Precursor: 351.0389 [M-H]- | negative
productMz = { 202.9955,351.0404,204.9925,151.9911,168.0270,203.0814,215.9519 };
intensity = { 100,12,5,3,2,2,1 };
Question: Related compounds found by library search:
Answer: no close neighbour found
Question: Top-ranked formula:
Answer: C13H15ClF2N2O3S
Question: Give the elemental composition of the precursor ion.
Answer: C13H14ClF2N2O3S-
Question: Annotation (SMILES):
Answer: O=C(Nc1ccc(Cl)c(S(=O)(=O)N2CCCCC2)c1)C(F)F
Question: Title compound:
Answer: N-[4-chloro-3-(piperidine-1-sulfonyl)phenyl]-2,2-difluoroacetamide
Question: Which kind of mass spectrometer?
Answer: Bruker timsTOF Pro 2
Question: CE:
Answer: 40 eV
Question: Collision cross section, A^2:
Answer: 173.0
